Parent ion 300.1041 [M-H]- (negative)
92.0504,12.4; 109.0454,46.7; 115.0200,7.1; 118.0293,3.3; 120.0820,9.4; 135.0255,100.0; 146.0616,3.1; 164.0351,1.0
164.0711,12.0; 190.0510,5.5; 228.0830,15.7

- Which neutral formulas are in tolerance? C17H16FNO3 (-0.1 ppm), C9H18ClF2N5O2 (-1.1 ppm), C20H15NO2 (+3.6 ppm), C9H17F2N3O6 (+9.4 ppm), C10H19N7S2 (-9.8 ppm); 40 CHNOPSFCl formulas within 10 ppm
- Best-fit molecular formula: C17H16FNO3
- Any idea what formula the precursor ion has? C17H15FNO3-
- Substructure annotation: carboxylic acid, amide, benzene ring, aryl fluoride
- SMILES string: O=C(O)CCc1ccc(NC(=O)Cc2cccc(F)c2)cc1
- Instrument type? Bruker timsTOF Pro 2
- Collision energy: 40 eV
- CCS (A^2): 184.0
